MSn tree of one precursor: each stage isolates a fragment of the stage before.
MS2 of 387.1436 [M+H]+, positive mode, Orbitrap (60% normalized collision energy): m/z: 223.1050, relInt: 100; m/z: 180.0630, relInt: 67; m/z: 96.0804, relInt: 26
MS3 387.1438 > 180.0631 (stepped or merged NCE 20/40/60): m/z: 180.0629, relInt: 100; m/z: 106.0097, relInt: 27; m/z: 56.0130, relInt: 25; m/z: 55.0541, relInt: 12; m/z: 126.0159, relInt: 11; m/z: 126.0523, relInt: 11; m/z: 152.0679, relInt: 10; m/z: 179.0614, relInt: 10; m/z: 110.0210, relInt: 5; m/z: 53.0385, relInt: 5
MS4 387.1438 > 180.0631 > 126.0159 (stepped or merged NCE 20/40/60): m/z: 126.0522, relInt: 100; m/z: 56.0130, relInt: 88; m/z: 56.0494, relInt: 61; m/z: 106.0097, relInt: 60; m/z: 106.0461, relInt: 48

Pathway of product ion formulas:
C17H19F4N4O2+ -(C10H10FN3O)-> C7H9F3NO+ -(C4H6)-> C3H3F3NO+
Formula: C17H18F4N4O2
Smiles: O=C(NCC(F)(F)F)C1CCN(Cc2noc(-c3ccc(F)cc3)n2)CC1
